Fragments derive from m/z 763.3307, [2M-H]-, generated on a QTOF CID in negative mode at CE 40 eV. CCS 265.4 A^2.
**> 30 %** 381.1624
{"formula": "C22H23FN2O3", "fragments": "381.1624 C22H22FN2O3-"}
